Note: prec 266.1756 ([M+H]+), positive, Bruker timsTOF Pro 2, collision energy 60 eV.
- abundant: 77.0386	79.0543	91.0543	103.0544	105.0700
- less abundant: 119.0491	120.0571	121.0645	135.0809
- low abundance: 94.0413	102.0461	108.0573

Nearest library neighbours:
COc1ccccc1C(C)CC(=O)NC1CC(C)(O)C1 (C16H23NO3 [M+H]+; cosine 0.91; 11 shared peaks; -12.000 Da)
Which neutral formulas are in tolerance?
C8H23N7OS (-0.6 ppm), C15H23NO3 (+2.0 ppm), C12H24FNO4 (-2.3 ppm); 8 CHNOPSFCl formulas within 10 ppm
Write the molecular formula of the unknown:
C15H23NO3
Fragment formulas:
135.0809 C9H11O+; 121.0645 C8H9O+; 120.0571 C8H8O+; 105.0700 C8H9+; 103.0544 C8H7+; 91.0543 C7H7+; 79.0543 C6H7+; 77.0386 C6H5+
Signature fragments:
91.0543 = benzyl/tropylium, 77.0386 = phenyl
Assigned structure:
CCC(CO)NC(=O)CC(C)c1cccc(OC)c1
